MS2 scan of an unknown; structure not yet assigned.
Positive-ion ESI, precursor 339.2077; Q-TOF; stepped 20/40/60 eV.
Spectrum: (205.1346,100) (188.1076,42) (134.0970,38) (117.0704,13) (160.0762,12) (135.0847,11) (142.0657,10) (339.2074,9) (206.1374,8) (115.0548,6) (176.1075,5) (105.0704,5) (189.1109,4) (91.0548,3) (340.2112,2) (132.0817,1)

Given [M+H]+, one obtains M = 339.2077 - 1.0073 = 338.2004 Da.
29 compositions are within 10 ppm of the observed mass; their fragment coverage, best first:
C21H26N2O2 +2.9 ppm, 91%
C18H30N2O2S -7.0 ppm, 91%
C14H23FN8O +7.5 ppm, 91%
C18H27FN2O3 -0.4 ppm, 87%
Tied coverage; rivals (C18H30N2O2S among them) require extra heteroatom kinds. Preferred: C21H26N2O2, +2.9 ppm, RDBE 10.
Fragment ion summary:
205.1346 C12H17N2O+, loss of C9H10O
188.1076 C12H14NO+, loss of C9H13NO
176.1075 C11H14NO+, loss of C10H13NO
160.0762 C10H10NO+, loss of C11H17NO
142.0657 C10H8N+, loss of C11H19NO2
134.0970 C9H12N+, loss of C12H15NO2
117.0704 C9H9+, loss of C12H18N2O2
115.0548 C9H7+, loss of C12H20N2O2
105.0704 C8H9+, loss of C13H18N2O2
The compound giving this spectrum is 3-[(1-hydroxy-2-phenylpropan-2-yl)amino]-1-(1,2,3,4-tetrahydroisoquinolin-2-yl)propan-1-one, C21H26N2O2, SMILES CC(CO)(NCCC(=O)N1CCc2ccccc2C1)c1ccccc1.
